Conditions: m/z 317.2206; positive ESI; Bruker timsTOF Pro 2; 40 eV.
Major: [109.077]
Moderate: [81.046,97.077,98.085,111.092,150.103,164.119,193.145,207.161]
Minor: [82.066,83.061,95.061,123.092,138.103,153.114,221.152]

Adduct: [M+H]+
Formula: C15H24N8
Smiles: CCn1ccnc1CN1CCN(Cc2nnnn2C2CC2)CC1
Name: 1-[(1-cyclopropyl-1H-1,2,3,4-tetrazol-5-yl)methyl]-4-[(1-ethyl-1H-imidazol-2-yl)methyl]piperazine
